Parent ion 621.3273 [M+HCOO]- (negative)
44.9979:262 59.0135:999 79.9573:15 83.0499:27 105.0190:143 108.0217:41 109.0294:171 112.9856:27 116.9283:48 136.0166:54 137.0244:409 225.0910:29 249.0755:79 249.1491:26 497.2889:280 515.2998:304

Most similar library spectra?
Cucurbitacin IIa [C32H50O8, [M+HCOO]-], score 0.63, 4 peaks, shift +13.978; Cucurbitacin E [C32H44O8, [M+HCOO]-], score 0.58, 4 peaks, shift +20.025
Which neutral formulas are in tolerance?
C38H50Cl2 (+0.2 ppm), C30H50F2O6S (-0.9 ppm), C32H48O9 (-1.3 ppm), C28H56Cl2FO4P (+2.4 ppm); 141 CHNOPSFCl formulas within 5 ppm
Neutral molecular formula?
C32H48O9
Peak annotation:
515.2998 C30H43O7-, 137.0244 C7H5O3-, 59.0135 C2H3O2-
Diagnostic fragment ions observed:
59.0135 = acetate or sugar cross-ring ion
Superclass/class:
Steroids and steroid derivatives / Steroid lactones
SMILES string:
COC1CC(OC2CCC3(C)C(CCC4C3CCC3(C)C(C5=CC(=O)OC5)C(OC(C)=O)CC43O)C2)OC(C)C1O
Instrument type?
Orbitrap ID-X, MSn scans merged into one pseudo-MS2
Which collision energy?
NCE 15/20/40/60 merged
